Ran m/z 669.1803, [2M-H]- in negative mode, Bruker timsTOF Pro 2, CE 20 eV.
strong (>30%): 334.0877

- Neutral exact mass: 335.0940
- Which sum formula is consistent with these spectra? C15H17N3O4S
